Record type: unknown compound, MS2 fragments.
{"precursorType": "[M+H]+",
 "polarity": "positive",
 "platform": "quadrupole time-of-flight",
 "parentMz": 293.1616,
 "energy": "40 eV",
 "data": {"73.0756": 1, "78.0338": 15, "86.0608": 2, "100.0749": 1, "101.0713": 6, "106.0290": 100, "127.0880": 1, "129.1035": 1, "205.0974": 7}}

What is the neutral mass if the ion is [M+H]+? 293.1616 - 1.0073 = 292.1543 Da.
Candidates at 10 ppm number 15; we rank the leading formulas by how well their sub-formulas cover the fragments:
C14H20N4O3 +2.7 ppm, 100%
C12H17FN8 -5.8 ppm, 92%
C14H23ClF2N2 +8.7 ppm, 75%
C8H21N8O2P +6.2 ppm, 26%
C9H18F2N8O -9.7 ppm, 26%
The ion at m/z 205.0974 discriminates the candidates: C14H20N4O3 gives C11H13N2O2+, while C12H17FN8 offers no subformula.
Consensus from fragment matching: C14H20N4O3 (+2.7 ppm error, RDBE 7).
Reading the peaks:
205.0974 C11H13N2O2+, loss of C3H8N2O
106.0290 C6H4NO+, loss of C8H17N3O2
101.0713 C4H9N2O+, loss of C10H12N2O2
78.0338 C5H4N+, loss of C9H17N3O3
Cleaved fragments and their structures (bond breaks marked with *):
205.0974 *CC1CN(Cc2ccc(C#N)o2)CCO1
106.0290 *Cc1ccc(C#N)o1
101.0713 *CN(C)CC(N)=O
The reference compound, CN(CC(N)=O)CC1CN(Cc2ccc(C#N)o2)CCO1, has the formula C14H20N4O3.
